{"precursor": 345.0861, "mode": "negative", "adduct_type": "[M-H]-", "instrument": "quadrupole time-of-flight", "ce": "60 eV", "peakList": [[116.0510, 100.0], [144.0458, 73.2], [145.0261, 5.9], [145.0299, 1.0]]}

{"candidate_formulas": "C9H16F2N4O8 (-0.7 ppm), C13H16F6N2S (-1.3 ppm), C18H13F3N2O2 (+1.3 ppm), C17H24Cl2OS (+2.6 ppm), C15H17ClF6 (+3.1 ppm); 103 CHNOPSFCl formulas within 10 ppm", "formula": "C18H13F3N2O2", "groups": "amide; benzene ring; pyridine; trifluoromethyl", "name": "2-oxo-N-{[3-(trifluoromethyl)phenyl]methyl}-1,2-dihydroquinoline-4-carboxamide", "smiles": "c1ccc(C(F)(F)F)cc1CNC(=O)c1cc(=O)[nH]c2ccccc12"}
